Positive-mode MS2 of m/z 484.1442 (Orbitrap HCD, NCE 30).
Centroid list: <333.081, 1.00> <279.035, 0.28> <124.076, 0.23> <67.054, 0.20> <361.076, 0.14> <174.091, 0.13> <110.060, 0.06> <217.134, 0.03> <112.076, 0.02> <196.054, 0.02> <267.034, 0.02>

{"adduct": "[M+H]+", "neutral_mass": "483.1377", "precursor_ion": "C23H23FN5O4S+", "fragments": "333.081 C15H14FN4O2S+; 279.035 C11H8FN4O2S+; 174.091 C11H12NO+; 124.076 C7H10NO+; 110.060 C6H8NO+; 67.054 C5H7+", "formula": "C23H22FN5O4S", "rdbe": "15", "groups": "amide, methoxy, benzene ring, piperidine, aryl fluoride", "smiles": "N(C(=O)c1nnc(C(=O)N2CCC(C(=O)Nc3ccc(OC)cc3)CC2)s1)c1ccc(F)cc1", "name": "1-{5-[(4-FLUOROPHENYL)CARBAMOYL]-1,3,4-THIADIAZOLE-2-CARBONYL}-N-(4-METHOXYPHENYL)PIPERIDINE-4-CARBOXAMIDE"}
